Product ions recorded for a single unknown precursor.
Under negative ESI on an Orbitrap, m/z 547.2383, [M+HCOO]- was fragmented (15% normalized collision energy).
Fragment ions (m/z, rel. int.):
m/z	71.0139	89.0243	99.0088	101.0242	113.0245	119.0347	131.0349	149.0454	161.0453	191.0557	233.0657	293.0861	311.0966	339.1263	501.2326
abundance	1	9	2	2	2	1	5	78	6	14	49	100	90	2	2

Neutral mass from [M+HCOO]-: 547.2383 - 44.9982 = 502.2401 Da.
Only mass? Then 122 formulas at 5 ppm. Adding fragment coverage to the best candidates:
C21H30N10O5 +0.1 ppm, 100%
C25H39FO7S +0.1 ppm, 100%
C23H33F3N4O5 -0.4 ppm, 100%
C17H35FN6O10 +0.5 ppm, 100%
C24H38O11 -2.6 ppm, 100%
Candidate C24H38O11 preferred (-2.6 ppm, RDBE 6); candidates such as C21H30N10O5 achieve the same coverage only with more heteroatom kinds.
Product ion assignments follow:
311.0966 C11H19O10-, loss of C14H20O3
293.0861 C11H17O9-, loss of C14H22O4
233.0657 C9H13O7-, loss of C16H26O6
191.0557 C7H11O6-, loss of C18H28O7
161.0453 C6H9O5-, loss of C19H30O8
149.0454 C5H9O5-, loss of C20H30O8
131.0349 C5H7O4-, loss of C20H32O9
89.0243 C3H5O3-, loss of C22H34O10
Substructures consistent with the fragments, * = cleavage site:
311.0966 *OC1OC(CO)C(O)C(O)C1OC1OCC(O)(CO)C1O
293.0861 *C1OC(CO)C(O)C(O)C1OC1OCC(O)(CO)C1O
191.0557 *C(O)C(*)OC1OCC(O)(CO)C1O
149.0454 *OC1OCC(O)(CO)C1O
So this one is Salvionoside B, C24H38O11, with SMILES CC1=CC(=O)CC(C)(C)C1C=CC(C)OC1OC(CO)C(O)C(O)C1OC1OCC(O)(CO)C1O.
NP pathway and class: Terpenoids; Apocarotenoids
